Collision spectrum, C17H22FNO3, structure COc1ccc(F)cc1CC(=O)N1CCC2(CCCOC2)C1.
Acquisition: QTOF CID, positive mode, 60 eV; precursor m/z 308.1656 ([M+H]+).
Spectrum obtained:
strong (>30%): 109.046 [C7H6F+]
medium (5-30%): 83.030 [C5H4F+] 111.061 [C7H8F+] 139.056 [C8H8FO+]
weak (<5%): 91.055 96.038 [C6H5F+] 96.082 [C6H10N+] 142.124 [C8H16NO+]
